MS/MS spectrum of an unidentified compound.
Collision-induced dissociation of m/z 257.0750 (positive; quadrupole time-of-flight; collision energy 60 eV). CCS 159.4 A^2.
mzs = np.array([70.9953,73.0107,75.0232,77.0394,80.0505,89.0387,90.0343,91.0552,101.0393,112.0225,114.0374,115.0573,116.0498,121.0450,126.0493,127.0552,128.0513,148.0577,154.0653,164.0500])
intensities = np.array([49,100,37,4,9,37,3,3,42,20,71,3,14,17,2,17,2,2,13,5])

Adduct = [M+H]+
Formula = C14H12N2OS
Smiles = C#Cc1cccc(NC(=O)c2sc(C)nc2C)c1
Name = N-(3-ethynylphenyl)-2,4-dimethyl-1,3-thiazole-5-carboxamide
